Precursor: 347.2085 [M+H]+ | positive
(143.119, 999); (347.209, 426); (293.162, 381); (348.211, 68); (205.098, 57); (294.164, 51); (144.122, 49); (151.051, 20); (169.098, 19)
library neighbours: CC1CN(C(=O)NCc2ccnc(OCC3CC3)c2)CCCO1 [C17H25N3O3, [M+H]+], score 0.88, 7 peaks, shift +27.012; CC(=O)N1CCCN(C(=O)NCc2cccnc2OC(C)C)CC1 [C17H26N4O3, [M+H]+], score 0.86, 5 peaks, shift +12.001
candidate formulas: C18H26N4O3 (+2.1 ppm), C16H31N2O4P (-2.7 ppm), C16H28F2N4S (+2.7 ppm), C18H26F4N2 (-5.7 ppm), C18H31FO3S (+9.9 ppm); 28 CHNOPSFCl formulas within 10 ppm
formula: C18H26N4O3
fragments: 293.162 C14H21N4O3+; 205.098 C11H13N2O2+; 143.119 C7H15N2O+
groups: tertiary amine; urea; pyridine; piperazine; morpholine
smiles: C1CC1COc1cc(CNC(=O)N2CCN3CCOCC3C2)ccn1
instrument: Bruker timsTOF Pro 2
collision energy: 20 eV
ccs: 189.3
